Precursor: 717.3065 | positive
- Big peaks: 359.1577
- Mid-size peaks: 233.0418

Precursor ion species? [2M+H]+. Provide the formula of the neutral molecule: C20H20F2N2O2. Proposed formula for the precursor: C40H41F4N4O4+. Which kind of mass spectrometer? Bruker timsTOF Pro 2. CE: 40 eV. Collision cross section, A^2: 269.1.
